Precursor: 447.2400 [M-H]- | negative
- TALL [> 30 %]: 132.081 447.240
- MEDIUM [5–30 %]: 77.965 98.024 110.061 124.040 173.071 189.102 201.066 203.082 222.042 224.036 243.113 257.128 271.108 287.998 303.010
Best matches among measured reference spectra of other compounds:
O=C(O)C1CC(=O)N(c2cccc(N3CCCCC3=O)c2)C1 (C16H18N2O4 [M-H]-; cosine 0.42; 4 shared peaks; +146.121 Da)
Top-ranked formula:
C26H32N4O3
Give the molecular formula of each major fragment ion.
271.108 C15H15N2O3-; 257.128 C15H17N2O2-; 243.113 C14H15N2O2-; 203.082 C11H11N2O2-; 201.066 C11H9N2O2-; 173.071 C10H9N2O-; 132.081 C9H10N-; 124.040 C6H6NO2-
Name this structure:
2-METHYL-N-(3-{4-[4-(3-METHYLPHENYL)PIPERAZINE-1-CARBONYL]-2-OXOPYRROLIDIN-1-YL}PHENYL)PROPANAMIDE
Structure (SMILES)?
Cc1cccc(N2CCN(C(=O)C3CC(=O)N(c4cccc(NC(=O)C(C)C)c4)C3)CC2)c1
Instrument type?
Orbitrap ID-X
Which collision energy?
NCE 20/60 merged
